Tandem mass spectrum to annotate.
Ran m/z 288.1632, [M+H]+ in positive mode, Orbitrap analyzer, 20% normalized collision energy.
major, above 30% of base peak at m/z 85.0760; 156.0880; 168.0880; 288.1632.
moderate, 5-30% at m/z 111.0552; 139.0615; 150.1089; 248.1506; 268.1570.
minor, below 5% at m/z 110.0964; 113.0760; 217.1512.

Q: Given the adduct [M+H]+, what is the neutral mass? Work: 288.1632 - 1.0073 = 287.1559 Da.
Candidates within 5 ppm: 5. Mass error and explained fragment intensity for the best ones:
C12H19F2N5O +0.5 ppm, 96%
C14H23ClFN3 -1.8 ppm, 27%
C9H20F3N5O2 -3.4 ppm, 19%
C15H18FN5 +4.5 ppm, 15%
m/z 168.0880 unexplained by C14H23ClFN3; explained by C12H19F2N5O as C6H10N5O+.
Final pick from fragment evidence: C12H19F2N5O, at +0.5 ppm, RDBE 5.
With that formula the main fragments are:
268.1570 C12H19FN5O+, loss of hydrogen fluoride (FH)
248.1506 C12H18N5O+, loss of F2H2
168.0880 C6H10N5O+, loss of C6H10F2
156.0880 C5H10N5O+, loss of C7H10F2
150.1089 C7H14F2N+, loss of C5H6N4O
139.0615 C5H7N4O+, loss of C7H13F2N
111.0552 C5H7N2O+, loss of C7H13F2N3
85.0760 C4H9N2+, loss of C8H11F2N3O
The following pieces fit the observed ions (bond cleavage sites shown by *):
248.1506 *C1(*)CCCCC1CNC(=O)Nc1nnn(C)c1C
168.0880 *CNC(=O)Nc1nnn(C)c1C
156.0880 *NC(=O)Nc1nnn(C)c1C
150.1089 *NCC1CCCCC1(F)F
The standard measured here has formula C12H19F2N5O and structure Cc1c(NC(=O)NCC2CCCCC2(F)F)nnn1C.
